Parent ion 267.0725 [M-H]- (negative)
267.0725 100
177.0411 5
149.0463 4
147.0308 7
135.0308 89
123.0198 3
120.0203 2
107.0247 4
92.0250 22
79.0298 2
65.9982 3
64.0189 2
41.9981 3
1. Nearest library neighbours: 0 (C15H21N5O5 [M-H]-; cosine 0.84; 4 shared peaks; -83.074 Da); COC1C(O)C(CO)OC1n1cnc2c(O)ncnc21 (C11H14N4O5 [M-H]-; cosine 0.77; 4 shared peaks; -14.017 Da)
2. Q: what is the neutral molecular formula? C10H12N4O5
3. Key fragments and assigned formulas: 177.0411 C7H5N4O2-; 149.0463 C6H5N4O-; 147.0308 C6H3N4O-; 135.0308 C5H3N4O-
4. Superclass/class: Nucleosides, nucleotides, and analogues / Pyrazolo3,4-dpyrimidine glycosides
5. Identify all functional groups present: alcohol; pyrazole; pyrimidine
6. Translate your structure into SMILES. OCC1OC(n2ncc3c(O)ncnc32)C(O)C1O
7. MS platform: Orbitrap ID-X
8. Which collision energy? stepped or merged NCE 20/45/60
